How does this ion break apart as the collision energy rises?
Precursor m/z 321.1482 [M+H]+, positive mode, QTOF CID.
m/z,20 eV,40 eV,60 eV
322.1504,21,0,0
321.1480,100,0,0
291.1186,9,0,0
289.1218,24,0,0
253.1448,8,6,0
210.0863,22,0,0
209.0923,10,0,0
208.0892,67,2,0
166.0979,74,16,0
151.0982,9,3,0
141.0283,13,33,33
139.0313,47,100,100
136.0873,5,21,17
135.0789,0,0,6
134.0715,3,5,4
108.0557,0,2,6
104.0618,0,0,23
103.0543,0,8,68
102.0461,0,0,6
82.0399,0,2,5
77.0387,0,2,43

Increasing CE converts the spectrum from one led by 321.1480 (C16H22ClN4O+) to one led by 139.0313 (C8H8Cl+).
1. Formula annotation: C16H21ClN4O
2. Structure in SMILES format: COCc1nc2n(n1)CCCC2NCc1ccc(C)c(Cl)c1
